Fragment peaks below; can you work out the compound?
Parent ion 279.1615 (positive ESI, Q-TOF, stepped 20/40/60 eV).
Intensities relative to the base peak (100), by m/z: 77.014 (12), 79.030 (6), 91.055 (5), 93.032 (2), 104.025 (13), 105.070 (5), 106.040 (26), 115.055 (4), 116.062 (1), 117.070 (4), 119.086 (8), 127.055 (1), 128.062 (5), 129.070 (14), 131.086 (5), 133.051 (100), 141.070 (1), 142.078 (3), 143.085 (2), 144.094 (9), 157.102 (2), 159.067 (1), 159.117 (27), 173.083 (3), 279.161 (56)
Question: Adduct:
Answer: [M+H]+
Question: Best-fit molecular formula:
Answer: C17H18N4
Question: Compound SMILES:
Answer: Cc1cc(C)cc(C2CCN(c3cnc(C#N)cn3)C2)c1
Question: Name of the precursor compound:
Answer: 5-[3-(3,5-dimethylphenyl)pyrrolidin-1-yl]pyrazine-2-carbonitrile
